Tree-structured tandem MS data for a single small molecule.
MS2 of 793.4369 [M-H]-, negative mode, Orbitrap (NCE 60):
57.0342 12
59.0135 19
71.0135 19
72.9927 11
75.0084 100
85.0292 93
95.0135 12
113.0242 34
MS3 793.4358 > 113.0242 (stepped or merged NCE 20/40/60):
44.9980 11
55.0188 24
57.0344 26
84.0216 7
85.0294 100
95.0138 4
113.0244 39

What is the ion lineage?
C42H65O14- -(C37H60O11)-> C5H5O3-
1. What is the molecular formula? C42H66O14
2. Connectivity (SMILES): CC1(C)CCC2(C(=O)OC3OC(CO)C(O)C(O)C3O)CCC3(C)C(=CCC4C5(C)CCC(OC6OC(C(=O)O)C(O)C(O)C6O)C(C)(C)C5CCC43C)C2C1
3. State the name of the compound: Wedelin
4. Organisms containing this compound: Panax japonicus, Chenopodium quinoa and others
